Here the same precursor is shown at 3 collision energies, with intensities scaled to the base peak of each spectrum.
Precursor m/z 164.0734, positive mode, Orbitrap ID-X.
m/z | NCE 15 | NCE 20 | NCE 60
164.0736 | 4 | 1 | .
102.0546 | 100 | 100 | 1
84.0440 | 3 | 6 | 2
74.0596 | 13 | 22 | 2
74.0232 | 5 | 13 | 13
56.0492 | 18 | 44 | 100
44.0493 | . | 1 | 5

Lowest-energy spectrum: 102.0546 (C4H8NO2+) on top. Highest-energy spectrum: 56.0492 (C3H6N+) on top.
- How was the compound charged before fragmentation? [M]+
- Identify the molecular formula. C6H14NO2S+
- SMILES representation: C[S+](C)CCC(N)C(=O)O
- Which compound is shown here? S-Methyl-L-methionine
